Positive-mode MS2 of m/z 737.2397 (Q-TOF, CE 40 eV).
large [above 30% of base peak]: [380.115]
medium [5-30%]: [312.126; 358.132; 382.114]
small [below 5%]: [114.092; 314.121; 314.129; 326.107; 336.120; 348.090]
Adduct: [2M+Na]+
Formula: C16H23NO6S
Fragments: 380.115 C16H23NNaO6S+, 312.126 C15H22NO4S+, 114.092 C6H12NO+
Rdbe: 6
Groups: carboxylic acid; methoxy; sulfonamide; benzene ring; pyrrolidine
Smiles: C(Cc1ccc(S(=O)(=O)N2CCCC2(COC)C(=O)O)cc1)OC
